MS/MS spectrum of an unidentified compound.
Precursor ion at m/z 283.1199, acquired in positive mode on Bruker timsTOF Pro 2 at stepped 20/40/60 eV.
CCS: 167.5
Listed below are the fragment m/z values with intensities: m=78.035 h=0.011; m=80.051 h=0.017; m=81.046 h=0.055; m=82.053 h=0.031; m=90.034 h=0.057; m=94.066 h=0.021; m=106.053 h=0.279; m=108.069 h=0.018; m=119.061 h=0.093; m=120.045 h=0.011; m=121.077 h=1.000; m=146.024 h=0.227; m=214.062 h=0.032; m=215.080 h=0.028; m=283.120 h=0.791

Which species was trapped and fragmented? [M+H]+
Mass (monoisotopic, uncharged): 282.1117
Q: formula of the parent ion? C15H15N4O2+
MS2 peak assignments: 146.024 C8H4NO2+; 121.077 C7H9N2+; 119.061 C7H7N2+; 106.053 C6H6N2+; 90.034 C6H4N+; 82.053 C4H6N2+; 81.046 C4H5N2+
Calculated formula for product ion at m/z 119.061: C7H7N2+
Mass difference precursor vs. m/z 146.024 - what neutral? C7H11N3
Neutral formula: C15H14N4O2
RDB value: 11
Which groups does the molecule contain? amide; pyridine; pyrrolidine; furan; imidazole
Suggested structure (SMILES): O=C(c1cc2ncccc2o1)N1CCCC1c1ncc[nH]1
Name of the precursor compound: 2-(1-{furo[3,2-b]pyridine-2-carbonyl}pyrrolidin-2-yl)-1H-imidazole
